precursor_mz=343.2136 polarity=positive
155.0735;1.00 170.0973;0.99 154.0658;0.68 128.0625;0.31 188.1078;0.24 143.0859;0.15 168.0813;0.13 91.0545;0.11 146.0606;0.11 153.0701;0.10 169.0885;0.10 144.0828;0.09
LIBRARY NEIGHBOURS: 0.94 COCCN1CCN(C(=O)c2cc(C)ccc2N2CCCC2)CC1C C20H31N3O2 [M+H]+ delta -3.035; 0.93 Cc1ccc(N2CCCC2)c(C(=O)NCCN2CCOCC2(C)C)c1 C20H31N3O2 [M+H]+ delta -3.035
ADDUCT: [M+H]+
NEUTRAL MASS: 342.2056
FORMULA: C19H26N4O2
RDBE: 9
GROUPS: amide, aniline nitrogen, urea, benzene ring, piperidine, pyrrolidine
SMILES: Cc1ccc(N2CCCC2)c(C(=O)N2CCC3C(C2)NC(=O)N3C)c1
INSTRUMENT: Bruker timsTOF Pro 2
COLLISION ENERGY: 60 eV
CCS: 174.0
